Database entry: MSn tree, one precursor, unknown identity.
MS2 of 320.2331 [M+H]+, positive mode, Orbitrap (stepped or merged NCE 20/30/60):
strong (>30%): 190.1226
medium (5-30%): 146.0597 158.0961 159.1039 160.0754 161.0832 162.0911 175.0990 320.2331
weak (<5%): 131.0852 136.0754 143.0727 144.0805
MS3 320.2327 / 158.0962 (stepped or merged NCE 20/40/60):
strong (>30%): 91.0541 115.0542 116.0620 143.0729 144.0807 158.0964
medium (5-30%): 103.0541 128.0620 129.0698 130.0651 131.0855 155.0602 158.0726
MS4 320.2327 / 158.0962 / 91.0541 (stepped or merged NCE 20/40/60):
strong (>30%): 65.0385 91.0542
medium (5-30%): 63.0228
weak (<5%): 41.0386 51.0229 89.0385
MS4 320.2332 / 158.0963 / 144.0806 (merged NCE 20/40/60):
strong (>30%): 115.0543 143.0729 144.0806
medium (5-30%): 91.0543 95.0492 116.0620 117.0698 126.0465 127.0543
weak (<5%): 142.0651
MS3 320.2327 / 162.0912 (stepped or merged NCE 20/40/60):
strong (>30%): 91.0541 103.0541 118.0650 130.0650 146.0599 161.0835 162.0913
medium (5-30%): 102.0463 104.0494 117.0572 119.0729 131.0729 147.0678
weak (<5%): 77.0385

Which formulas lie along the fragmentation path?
C18H30N3O2+, minus C7H18N2O2 gives C11H12N+, minus C4H5N gives C7H7+
C18H30N3O2+, minus C7H18N2O2 gives C11H12N+, minus CH2 gives C10H10N+
C18H30N3O2+, minus C8H18N2O gives C10H12NO+
- Formula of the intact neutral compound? C18H29N3O2
- What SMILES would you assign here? COc1c(N)ccc2c1CCCC(N1CCN(CCO)CC1)C2
